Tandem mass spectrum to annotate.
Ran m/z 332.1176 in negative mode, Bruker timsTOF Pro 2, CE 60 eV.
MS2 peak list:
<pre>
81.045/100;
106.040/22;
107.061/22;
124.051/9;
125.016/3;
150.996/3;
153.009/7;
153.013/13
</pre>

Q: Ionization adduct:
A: [M-H]-
Q: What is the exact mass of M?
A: 333.1244
Q: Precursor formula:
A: C17H19ClN3O2-
Q: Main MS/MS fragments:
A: 153.013 C8H6ClO-, 106.040 C5H4N3-, 81.045 C4H5N2-
Q: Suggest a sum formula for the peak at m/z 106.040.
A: C5H4N3-
Q: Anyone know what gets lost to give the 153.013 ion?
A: C9H13N3O
Q: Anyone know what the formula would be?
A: C17H20ClN3O2
Q: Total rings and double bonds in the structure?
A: 9
Q: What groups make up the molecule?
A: amide, benzene ring, morpholine, imidazole, aryl chloride
Q: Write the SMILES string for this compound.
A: Cc1[nH]cnc1C(=O)N1CC(c2cccc(Cl)c2)OCC1(C)C
